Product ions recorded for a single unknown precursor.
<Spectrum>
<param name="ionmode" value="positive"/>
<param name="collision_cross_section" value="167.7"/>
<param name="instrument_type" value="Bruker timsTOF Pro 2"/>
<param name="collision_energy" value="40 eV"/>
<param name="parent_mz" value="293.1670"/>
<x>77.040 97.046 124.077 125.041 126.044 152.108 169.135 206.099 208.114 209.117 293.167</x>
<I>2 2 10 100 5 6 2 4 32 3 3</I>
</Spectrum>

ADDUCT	[M+H]+
NEUTRAL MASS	292.1587
PRECURSOR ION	C16H22FN2O2+
FRAGMENTS	208.114 C12H15FNO+, 206.099 C12H13FNO+, 125.041 C7H6FO+
FORMULA	C16H21FN2O2
RDBE	7
GROUPS	lactam, phenol, tertiary amine, benzene ring, piperidine, aryl fluoride
SMILES	O=C1CCCN1C1CCN(Cc2cc(O)cc(F)c2)CC1
